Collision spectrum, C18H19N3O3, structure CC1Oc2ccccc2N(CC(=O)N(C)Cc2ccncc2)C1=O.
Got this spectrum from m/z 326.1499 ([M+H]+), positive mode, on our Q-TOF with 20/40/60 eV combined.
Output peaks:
(107.0606, 0.879) C6H7N2+; (120.0447, 0.547) C7H6NO+; (122.0842, 0.405) C7H10N2+; (123.0917, 0.342) C7H11N2+; (148.0763, 1.000) C9H10NO+; (176.0713, 0.656) C10H10NO2+; (204.0663, 0.454) C11H10NO3+; (326.1503, 0.640) C18H20N3O3+.
CCS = 177.4
